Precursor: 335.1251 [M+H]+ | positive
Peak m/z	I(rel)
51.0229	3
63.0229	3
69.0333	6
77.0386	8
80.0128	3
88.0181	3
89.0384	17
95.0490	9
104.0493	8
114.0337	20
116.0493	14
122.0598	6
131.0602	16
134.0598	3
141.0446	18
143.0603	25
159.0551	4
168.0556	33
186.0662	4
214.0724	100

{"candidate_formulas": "C17H14N6O2 (0.0 ppm), C11H19ClF4N4O (-1.6 ppm), C14H18ClF3N4 (+1.8 ppm), C12H24ClFO7 (-4.9 ppm); 40 CHNOPSFCl formulas within 5 ppm", "formula": "C17H14N6O2", "precursor_ion": "C17H15N6O2+", "diagnostic_ions": "77.0386 = phenyl", "smiles": "O=c1c2nnn(-c3ccccc3)c2ncn1Cc1cnoc1C1CC1", "instrument": "Orbitrap ID-X, MSn scans merged into one pseudo-MS2", "collision_energy": "merged NCE 20/30/40/60"}
